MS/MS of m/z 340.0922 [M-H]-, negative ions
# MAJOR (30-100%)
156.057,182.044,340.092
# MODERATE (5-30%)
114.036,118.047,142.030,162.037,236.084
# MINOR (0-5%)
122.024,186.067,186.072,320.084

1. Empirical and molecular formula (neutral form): C15H14F3N3O3
2. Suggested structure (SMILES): O=C(O)C1CN(C(=O)Cc2cn3ccccc3n2)CC1C(F)(F)F
3. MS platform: Bruker timsTOF Pro 2
4. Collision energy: stepped 20/40/60 eV
5. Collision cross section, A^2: 170.2
